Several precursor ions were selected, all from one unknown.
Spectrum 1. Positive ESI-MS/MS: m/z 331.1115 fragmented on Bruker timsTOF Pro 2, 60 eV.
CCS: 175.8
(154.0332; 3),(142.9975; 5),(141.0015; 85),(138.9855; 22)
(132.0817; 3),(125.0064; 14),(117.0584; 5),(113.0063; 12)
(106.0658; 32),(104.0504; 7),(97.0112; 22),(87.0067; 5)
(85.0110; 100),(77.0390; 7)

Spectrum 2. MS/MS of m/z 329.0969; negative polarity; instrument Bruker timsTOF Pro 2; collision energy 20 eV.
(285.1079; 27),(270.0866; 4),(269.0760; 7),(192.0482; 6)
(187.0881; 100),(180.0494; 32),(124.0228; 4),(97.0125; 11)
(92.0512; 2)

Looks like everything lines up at 330.1042 from 331.1115 as [M+H]+; 330.1042 from 329.0969 as [M-H]- neutral.
Best-fit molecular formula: C17H18N2O3S
Write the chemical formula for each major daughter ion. from the [M-H]- precursor, 285.1079 C16H17N2OS-, 269.0760 C15H13N2OS-, 187.0881 C11H11N2O-, 180.0494 C9H10NOS-, 97.0125 C5H5S-
Structure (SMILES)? c1ccccc1N1CCC(N(C)Cc2ccsc2C(=O)O)C1=O
